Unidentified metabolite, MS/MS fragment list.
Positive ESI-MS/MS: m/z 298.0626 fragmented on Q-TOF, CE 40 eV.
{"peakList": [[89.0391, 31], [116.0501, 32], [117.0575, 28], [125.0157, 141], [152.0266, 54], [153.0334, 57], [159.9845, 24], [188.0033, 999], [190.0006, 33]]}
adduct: [M+H]+
formula: C12H13Cl2N5
groups: aniline nitrogen; benzene ring; aryl chloride
smiles: Cc1cc(Cl)c(NCc2nnnn2C2CC2)cc1Cl
